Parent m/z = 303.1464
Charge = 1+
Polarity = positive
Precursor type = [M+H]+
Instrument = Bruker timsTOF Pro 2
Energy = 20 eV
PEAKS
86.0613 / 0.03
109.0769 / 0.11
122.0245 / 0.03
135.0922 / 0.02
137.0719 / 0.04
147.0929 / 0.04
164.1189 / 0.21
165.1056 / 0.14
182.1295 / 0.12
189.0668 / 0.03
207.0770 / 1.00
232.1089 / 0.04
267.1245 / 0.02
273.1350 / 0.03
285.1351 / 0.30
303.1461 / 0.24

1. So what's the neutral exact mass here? 302.1379
2. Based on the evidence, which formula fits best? C15H18N4O3
3. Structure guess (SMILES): Cc1nn(C)cc1C1OCCC1NC(=O)c1ncccc1O
